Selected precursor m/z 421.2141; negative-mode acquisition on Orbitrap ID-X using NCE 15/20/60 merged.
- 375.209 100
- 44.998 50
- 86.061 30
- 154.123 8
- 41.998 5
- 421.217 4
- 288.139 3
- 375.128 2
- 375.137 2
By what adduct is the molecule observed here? [M+HCOO]-
Possible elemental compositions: C21H29FN2O3 (-0.9 ppm), C16H30ClFN6O (+1.4 ppm), C19H29ClN6 (+4.5 ppm); 23 CHNOPSFCl formulas within 5 ppm
Candidate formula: C21H29FN2O3
Determine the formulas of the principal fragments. 375.209 C21H28FN2O3-; 154.123 C9H16NO-; 86.061 C4H8NO-; 41.998 CNO-
Any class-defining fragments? 41.998 = cyanate
Which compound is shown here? N-[4-(4-fluorophenyl)oxan-4-yl]-1-(2-methylpropanoyl)piperidine-4-carboxamide
What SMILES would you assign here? c1(F)ccc(C2(NC(=O)C3CCN(C(=O)C(C)C)CC3)CCOCC2)cc1
